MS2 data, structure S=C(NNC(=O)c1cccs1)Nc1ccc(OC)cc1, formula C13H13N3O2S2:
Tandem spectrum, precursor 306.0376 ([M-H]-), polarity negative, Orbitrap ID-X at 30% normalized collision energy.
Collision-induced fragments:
141.0125=100 C5H5N2OS- | 257.0266=15 | 147.0561=12 | 272.0502=11 | 57.0090=9 CHN2O- | 123.0019=7 C5H3N2S- | 150.9968=3 | 132.0327=2
